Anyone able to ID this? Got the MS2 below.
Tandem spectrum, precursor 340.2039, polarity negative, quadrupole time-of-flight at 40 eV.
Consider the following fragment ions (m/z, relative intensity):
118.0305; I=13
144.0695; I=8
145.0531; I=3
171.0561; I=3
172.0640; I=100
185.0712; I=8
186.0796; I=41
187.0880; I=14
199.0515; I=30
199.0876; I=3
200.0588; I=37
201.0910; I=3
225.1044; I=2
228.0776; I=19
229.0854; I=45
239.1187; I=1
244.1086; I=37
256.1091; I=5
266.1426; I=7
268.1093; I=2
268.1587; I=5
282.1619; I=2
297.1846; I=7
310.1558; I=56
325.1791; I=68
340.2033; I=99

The [M-H]- assignment implies a neutral mass of 340.2039 + 1.0073 = 341.2112 Da.
For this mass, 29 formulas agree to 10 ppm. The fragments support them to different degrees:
C13H27N9S +0.5 ppm, 61%
C20H27N3O2 +2.5 ppm, 100%
C15H28ClN7 +5.0 ppm, 98%
C13H24FN9O +7.0 ppm, 71%
C13H32FN5S2 +8.4 ppm, 66%
C20H27N3O2 is favoured by the fragmentation data (+2.5 ppm; RDBE 9).
Explaining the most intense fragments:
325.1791 C19H23N3O2-, loss of a methyl radical (CH3)
310.1558 C18H20N3O2-, loss of C2H6
229.0854 C12H11N3O2-, loss of C8H15
186.0796 C11H10N2O-, loss of C9H16NO
172.0640 C10H8N2O-, loss of C10H18NO
Observed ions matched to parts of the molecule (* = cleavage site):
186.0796 *c1nc(-c2cccc(OC)c2)[nH]c1C
Pretty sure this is COc1cccc(-c2nc(C(=O)N(C)C3CCCCCC3)c(C)[nH]2)c1 - formula checks out as C20H27N3O2.
